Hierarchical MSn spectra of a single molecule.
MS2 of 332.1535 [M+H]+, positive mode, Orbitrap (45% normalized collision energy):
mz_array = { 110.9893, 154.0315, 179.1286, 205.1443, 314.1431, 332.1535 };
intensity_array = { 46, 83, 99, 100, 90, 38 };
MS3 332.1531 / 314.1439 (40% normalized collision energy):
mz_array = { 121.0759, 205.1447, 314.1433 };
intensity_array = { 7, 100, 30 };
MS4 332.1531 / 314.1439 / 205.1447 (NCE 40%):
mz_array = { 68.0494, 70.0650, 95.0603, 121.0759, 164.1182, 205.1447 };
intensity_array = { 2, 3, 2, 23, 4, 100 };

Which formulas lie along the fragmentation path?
C16H22N5OS+, minus H2O gives C16H20N5S+, minus C5H3NS gives C11H17N4+
- Neutral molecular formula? C16H21N5OS
- Structure, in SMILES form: Cc1nc(NCCNC(=O)c2cccs2)cc(N2CCCC2)n1
